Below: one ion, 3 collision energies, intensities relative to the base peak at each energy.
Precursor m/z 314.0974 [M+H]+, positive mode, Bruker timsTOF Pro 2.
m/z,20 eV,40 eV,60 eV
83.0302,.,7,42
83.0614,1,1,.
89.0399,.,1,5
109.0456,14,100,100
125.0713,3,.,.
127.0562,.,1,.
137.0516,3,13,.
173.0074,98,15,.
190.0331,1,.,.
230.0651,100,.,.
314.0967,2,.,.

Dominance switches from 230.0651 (C10H13FNO2S+) to 109.0456 (C7H6F+) across the collision energy range.
{"fragments": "230.0651 C10H13FNO2S+, 173.0074 C7H6FO2S+, 109.0456 C7H6F+", "formula": "C13H16FN3O3S", "smiles": "CCC(NS(=O)(=O)c1ccc(F)c(C)c1)c1noc(C)n1"}
